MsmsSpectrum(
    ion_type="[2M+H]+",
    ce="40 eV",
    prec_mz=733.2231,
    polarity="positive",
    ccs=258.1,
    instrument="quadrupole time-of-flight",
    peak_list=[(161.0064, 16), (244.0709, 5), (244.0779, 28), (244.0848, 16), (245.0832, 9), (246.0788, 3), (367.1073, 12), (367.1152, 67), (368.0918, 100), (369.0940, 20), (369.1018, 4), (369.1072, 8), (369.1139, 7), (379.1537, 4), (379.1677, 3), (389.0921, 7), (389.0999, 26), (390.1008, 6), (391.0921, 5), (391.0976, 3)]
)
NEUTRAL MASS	366.1072
FRAGMENTS	161.0064 C9H5OS+
FORMULA	C17H22N2O3S2
SMILES	CCN(C1CCN(C(=O)c2cc3ccccc3s2)CC1)S(C)(=O)=O
